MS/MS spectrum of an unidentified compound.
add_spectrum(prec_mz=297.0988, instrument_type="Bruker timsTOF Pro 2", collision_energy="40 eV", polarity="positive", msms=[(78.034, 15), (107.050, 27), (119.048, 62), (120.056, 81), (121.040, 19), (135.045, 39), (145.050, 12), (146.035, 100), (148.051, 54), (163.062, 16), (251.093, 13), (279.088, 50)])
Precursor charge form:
[M+H]+
Formula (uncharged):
C15H12N4O3
Which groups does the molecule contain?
carboxylic acid; amide; benzene ring; pyridine
Structure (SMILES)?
n1cn2cc(C(=O)NCc3ccc(C(=O)O)cc3)ccc2n1
